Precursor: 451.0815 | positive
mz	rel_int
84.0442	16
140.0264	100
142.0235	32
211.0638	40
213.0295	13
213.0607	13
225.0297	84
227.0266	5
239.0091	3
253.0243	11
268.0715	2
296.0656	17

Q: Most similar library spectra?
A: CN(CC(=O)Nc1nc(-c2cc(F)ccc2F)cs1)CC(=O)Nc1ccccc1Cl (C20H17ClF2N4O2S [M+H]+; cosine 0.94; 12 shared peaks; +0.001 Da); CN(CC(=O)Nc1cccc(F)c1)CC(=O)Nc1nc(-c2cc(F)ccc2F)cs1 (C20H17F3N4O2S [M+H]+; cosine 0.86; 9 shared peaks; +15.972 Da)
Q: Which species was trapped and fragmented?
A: [M+H]+
Q: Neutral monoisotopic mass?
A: 450.0729
Q: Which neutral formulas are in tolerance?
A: C16H10F4N10S (-1.0 ppm), C14H19ClF4N4O4S (-2.1 ppm), C20H17ClF2N4O2S (+3.0 ppm), C16H15F5N6S2 (+5.0 ppm); 392 CHNOPSFCl formulas within 10 ppm
Q: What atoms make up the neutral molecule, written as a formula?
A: C20H17ClF2N4O2S
Q: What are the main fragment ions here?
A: 253.0243 C11H7F2N2OS+, 225.0297 C10H7F2N2S+, 213.0295 C9H7F2N2S+, 211.0638 C10H12ClN2O+, 140.0264 C7H7ClN+, 84.0442 C4H6NO+
Q: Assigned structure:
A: CN(CC(=O)Nc1nc(-c2ccc(F)c(F)c2)cs1)CC(=O)Nc1ccccc1Cl
Q: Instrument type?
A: Bruker timsTOF Pro 2
Q: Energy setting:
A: 40 eV
Q: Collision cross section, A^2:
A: 204.8
